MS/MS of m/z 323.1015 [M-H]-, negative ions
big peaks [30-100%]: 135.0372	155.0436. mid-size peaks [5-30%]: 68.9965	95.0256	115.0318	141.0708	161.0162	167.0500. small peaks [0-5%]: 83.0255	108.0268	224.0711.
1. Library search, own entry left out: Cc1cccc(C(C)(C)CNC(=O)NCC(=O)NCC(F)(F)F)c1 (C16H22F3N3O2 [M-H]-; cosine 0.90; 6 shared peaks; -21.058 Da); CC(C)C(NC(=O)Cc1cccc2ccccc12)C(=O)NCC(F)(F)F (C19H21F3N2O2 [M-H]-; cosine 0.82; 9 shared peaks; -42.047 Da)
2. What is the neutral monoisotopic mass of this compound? 324.1086
3. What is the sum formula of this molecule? C16H15F3N2O2
4. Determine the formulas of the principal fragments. 155.0436 C4H6F3N2O-; 135.0372 C4H5F2N2O-; 115.0318 C4H4FN2O-; 95.0256 C4H3N2O-; 68.9965 CF3-
5. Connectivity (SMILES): O=C(CNC(=O)Cc1ccc2ccccc2c1)NCC(F)(F)F
6. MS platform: Bruker timsTOF Pro 2
7. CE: 40 eV
8. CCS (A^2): 177.9
